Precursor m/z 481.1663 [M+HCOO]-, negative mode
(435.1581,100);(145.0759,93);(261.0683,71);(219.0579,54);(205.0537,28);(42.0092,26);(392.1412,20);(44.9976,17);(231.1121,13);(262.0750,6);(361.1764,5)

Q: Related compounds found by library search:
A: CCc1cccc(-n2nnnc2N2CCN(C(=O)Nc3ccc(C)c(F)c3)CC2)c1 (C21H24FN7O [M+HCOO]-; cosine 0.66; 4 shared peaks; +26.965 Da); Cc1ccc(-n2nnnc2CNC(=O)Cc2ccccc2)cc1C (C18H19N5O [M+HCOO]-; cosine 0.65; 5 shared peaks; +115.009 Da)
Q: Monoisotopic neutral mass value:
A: 436.1681
Q: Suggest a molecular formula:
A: C22H24N6O2S
Q: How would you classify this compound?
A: Organoheterocyclic compounds > Azoles > Tetrazoles
Q: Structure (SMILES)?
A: CCc1ccccc1-n1nnnc1SCC(=O)NCCc1c[nH]c2cc(OC)ccc12
Q: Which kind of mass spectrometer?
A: Orbitrap ID-X
Q: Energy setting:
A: NCE 15%
